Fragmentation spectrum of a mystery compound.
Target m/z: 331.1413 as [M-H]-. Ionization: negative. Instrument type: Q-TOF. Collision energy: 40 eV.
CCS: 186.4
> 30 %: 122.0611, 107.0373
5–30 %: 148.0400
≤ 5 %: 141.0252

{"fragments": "148.0400 C8H6NO2-; 122.0611 C7H8NO-", "formula": "C16H20N4O4", "rdbe": "9", "smiles": "COc1cc(CC(=O)NC2COCC2Oc2cnn(C)c2)ccn1", "name": "2-(2-methoxypyridin-4-yl)-N-[(3S,4S)-4-[(1-methyl-1H-pyrazol-4-yl)oxy]oxolan-3-yl]acetamide"}
